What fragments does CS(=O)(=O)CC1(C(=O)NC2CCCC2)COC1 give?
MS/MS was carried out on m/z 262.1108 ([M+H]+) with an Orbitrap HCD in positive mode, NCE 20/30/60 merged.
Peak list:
98.0962	100	C6H12N+
133.0316	90	C5H9O2S+
69.0696	48	C5H9+
62.9896	18	CH3OS+
71.0488	17	C4H7O+
81.0002	17	CH5O2S+
262.1108	14	C11H20NO4S+
41.0384	12	C3H5+
